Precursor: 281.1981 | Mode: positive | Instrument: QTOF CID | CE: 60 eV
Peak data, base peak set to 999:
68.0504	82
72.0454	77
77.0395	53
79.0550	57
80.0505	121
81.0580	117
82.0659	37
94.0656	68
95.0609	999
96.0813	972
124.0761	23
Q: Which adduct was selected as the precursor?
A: [M+H]+
Q: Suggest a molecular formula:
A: C14H24N4O2
Q: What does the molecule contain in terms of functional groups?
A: amide; alcohol; tertiary amine; piperidine; pyrazole
Q: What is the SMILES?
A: Cc1c[nH]nc1CN1CCCC(O)(CC(=O)N(C)C)C1
